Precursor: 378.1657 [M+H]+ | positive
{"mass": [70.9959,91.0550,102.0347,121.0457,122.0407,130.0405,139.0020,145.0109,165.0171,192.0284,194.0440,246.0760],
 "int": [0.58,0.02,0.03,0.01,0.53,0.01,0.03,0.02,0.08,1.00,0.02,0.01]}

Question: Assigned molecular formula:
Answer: C19H24FN3O2S
Question: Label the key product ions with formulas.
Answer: 192.0284 C10H7FNS+
Question: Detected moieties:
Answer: amide; secondary amine; benzene ring; morpholine; thiazole; aryl fluoride
Question: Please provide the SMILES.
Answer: Fc1ccccc1-c1nc(CNC(C(=O)N2CCOCC2)C(C)C)cs1
Question: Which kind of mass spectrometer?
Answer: Bruker timsTOF Pro 2
Question: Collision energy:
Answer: 60 eV
Question: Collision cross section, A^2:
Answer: 190.6
